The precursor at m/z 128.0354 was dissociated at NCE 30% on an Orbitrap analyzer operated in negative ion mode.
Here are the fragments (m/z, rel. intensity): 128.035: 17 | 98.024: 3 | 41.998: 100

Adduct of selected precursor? [M-H]-
Possible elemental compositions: C5H7NO3 (+0.6 ppm)
Formula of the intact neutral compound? C5H7NO3
Determine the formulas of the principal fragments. 98.024 C4H4NO2-, 41.998 CNO-
Neutral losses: CH2O (formaldehyde) to 98.024
Candidate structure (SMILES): O=C1CC(C(=O)O)CN1
